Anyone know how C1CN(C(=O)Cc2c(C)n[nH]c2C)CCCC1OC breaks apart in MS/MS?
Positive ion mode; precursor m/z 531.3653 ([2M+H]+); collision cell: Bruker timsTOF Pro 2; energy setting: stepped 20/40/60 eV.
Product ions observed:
98.097;16(C6H12N+) 109.076;16(C6H9N2+) 130.123;7(C7H16NO+) 137.071;10(C7H9N2O+) 234.160;12(C13H20N3O+) 266.187;100(C14H24N3O2+)
